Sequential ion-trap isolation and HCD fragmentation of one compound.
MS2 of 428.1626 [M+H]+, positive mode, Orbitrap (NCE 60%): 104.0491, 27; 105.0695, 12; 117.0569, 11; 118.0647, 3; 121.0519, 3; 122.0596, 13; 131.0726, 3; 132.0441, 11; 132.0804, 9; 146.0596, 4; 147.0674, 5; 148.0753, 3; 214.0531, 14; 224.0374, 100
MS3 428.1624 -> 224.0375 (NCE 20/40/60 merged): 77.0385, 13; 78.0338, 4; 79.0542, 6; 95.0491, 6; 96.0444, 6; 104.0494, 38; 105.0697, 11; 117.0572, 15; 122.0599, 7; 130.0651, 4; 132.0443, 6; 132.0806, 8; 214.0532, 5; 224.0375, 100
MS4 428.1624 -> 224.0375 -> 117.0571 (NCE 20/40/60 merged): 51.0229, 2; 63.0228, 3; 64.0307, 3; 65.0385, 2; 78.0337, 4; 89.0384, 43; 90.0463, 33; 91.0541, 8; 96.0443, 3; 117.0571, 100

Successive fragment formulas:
C22H26N3O4S+ -(C12H16N2O)-> C10H10NO3S+ -(C2H3O3S)-> C8H7N+
1. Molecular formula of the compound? C22H25N3O4S
2. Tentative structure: CC(=O)c1ccc(N2CCN(C(=O)c3cccc(N4CCCS4(=O)=O)c3)CC2)cc1
